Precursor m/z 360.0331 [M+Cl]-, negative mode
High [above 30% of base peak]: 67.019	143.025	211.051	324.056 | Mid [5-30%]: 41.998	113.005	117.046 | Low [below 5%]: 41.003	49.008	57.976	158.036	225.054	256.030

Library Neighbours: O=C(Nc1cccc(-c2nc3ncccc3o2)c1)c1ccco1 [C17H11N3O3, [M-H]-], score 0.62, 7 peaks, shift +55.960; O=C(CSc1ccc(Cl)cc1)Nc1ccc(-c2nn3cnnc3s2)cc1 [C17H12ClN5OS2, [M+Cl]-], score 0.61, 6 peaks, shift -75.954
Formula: C15H11N5O2S
Fragments: 324.056 C15H10N5O2S-, 67.019 C4H3O-, 41.998 CNO-
Smiles: Cc1nnc2sc(-c3ccc(NC(=O)c4ccco4)cc3)nn12
Instrument: Orbitrap ID-X, MSn scans merged into one pseudo-MS2
Collision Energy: NCE 15/20/40/60 merged
